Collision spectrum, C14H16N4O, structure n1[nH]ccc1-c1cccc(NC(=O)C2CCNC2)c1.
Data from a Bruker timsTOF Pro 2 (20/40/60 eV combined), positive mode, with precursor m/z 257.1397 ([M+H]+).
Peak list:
#m/z (Th);Height;ion
70.065;0.21;C4H8N+
98.060;0.74;C5H8NO+
116.050;0.19;C8H6N+
143.061;0.18;C9H7N2+
160.087;1.00;C9H10N3+
172.087;0.22;C10H10N3+
228.114;0.18;C13H14N3O+
257.140;0.39;C14H17N4O+
CCS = 166.4
